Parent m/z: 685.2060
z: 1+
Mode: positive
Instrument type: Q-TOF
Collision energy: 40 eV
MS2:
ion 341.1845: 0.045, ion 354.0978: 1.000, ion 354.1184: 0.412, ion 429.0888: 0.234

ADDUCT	[2M+Na]+
NEUTRAL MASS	331.1088
FORMULA	C17H18ClN3O2
